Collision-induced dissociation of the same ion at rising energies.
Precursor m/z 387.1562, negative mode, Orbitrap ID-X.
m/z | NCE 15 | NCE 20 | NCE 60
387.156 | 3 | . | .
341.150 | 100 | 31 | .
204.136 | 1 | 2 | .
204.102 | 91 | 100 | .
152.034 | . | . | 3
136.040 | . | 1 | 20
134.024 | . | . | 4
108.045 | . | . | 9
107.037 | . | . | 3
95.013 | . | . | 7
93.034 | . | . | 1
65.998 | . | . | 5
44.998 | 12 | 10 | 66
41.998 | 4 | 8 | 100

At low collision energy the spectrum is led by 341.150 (C19H21N2O4-); at high energy, 41.998 (CNO-) takes over.
Adduct	[M+HCOO]-
Formula	C19H22N2O4
Smiles	CC(O)(CCc1ccccc1)CNC(=O)Nc1ccc2c(c1)OCO2
